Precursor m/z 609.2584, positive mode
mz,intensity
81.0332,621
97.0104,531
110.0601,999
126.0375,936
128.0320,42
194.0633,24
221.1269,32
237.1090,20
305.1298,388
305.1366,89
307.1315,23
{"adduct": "[2M+H]+", "formula": "C16H20N2O2S", "fragments": "126.0375 C6H8NS+, 110.0601 C6H8NO+, 81.0332 C5H5O+", "rdbe": "8", "smiles": "O=C(NC1CCCC1)N(Cc1ccco1)Cc1cccs1", "instrument": "Bruker timsTOF Pro 2", "collision_energy": "40 eV", "ccs": "243.8"}
